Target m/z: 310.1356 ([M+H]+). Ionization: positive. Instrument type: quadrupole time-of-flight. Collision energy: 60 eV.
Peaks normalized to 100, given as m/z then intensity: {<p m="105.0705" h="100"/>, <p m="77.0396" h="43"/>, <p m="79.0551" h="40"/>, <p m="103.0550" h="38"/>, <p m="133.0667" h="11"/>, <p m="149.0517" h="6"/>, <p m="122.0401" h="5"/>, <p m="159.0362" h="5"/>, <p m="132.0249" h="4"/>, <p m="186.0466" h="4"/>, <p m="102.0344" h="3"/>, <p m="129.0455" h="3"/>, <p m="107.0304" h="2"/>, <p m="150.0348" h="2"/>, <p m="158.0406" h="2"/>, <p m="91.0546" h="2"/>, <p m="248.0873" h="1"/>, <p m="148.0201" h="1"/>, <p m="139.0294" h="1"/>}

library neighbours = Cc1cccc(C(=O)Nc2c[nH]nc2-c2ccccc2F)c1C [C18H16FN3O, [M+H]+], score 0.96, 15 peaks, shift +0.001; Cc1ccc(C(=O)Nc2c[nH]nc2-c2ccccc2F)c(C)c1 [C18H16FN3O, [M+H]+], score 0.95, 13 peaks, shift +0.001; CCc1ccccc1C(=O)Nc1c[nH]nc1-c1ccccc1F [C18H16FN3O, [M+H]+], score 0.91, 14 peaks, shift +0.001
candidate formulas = C20H20ClN (-0.3 ppm), C18H16FN3O (+1.9 ppm), C17H21ClFNO (-4.0 ppm), C14H25Cl2NO2 (+6.8 ppm), C15H20FN3OS (-9.0 ppm); 33 CHNOPSFCl formulas within 10 ppm
formula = C18H16FN3O
rdbe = 12
smiles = N(C(=O)c1cc(C)cc(C)c1)c1c[nH]nc1-c1ccccc1F
